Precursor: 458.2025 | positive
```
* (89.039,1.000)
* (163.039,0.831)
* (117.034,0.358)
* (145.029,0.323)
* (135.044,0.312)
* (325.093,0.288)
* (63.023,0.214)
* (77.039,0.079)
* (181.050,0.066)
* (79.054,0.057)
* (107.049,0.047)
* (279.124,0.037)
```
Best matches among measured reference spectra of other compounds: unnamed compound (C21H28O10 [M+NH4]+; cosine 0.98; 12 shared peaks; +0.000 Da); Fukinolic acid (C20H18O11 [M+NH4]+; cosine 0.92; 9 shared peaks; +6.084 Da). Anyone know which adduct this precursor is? [M+NH4]+. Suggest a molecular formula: C21H28O10. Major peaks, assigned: 163.039 C9H7O3+; 145.029 C9H5O2+; 135.044 C8H7O2+; 117.034 C8H5O+; 89.039 C7H5+. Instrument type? Orbitrap ID-X, MSn scans merged into one pseudo-MS2. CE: NCE 15/20/40/60 merged.
